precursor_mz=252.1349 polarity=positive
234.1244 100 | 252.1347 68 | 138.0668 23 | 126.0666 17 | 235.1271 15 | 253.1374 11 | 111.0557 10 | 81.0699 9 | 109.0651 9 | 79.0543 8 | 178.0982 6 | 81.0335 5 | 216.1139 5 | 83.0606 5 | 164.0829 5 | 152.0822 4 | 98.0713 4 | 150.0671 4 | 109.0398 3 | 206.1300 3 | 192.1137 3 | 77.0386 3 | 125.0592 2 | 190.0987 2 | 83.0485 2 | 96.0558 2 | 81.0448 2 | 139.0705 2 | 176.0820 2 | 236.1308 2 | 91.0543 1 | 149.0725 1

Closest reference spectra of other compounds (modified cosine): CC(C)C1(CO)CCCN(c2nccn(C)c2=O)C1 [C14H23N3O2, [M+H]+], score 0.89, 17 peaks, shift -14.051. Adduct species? [M+H]+. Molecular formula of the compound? C12H17N3O3. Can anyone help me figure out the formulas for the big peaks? 234.1244 C12H16N3O2+, 178.0982 C9H12N3O+, 138.0668 C6H8N3O+, 126.0666 C5H8N3O+, 111.0557 C5H7N2O+, 109.0651 C7H9O+, 81.0699 C6H9+, 79.0543 C6H7+. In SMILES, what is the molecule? C1(CC(=O)O)CCCN(c2nccn(C)c2=O)C1. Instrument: Bruker timsTOF Pro 2. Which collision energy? 20/40/60 eV combined. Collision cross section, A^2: 149.7.
